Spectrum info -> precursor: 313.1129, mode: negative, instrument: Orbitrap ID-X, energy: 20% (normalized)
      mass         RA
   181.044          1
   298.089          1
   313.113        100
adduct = [M-H]-
formula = C16H18N4OS
smiles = CCCc1cc(=O)nc(SCc2nc3ccccc3n2C)[nH]1
